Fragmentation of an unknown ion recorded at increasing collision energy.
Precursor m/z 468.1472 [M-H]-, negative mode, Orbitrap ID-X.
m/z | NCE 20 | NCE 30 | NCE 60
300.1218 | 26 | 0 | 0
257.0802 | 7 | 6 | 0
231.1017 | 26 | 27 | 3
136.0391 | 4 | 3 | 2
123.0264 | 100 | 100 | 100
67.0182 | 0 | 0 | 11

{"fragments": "300.1218 C17H18NO4-; 231.1017 C14H15O3-; 123.0264 C7H7S-", "formula": "C25H27NO6S", "class": "Organic acids and derivatives / Carboxylic acids and derivatives", "smiles": "COc1ccc2c(C)c(CCC(=O)NC(CSCc3ccccc3)C(=O)O)c(=O)oc2c1C", "name": "EiM07-20368"}
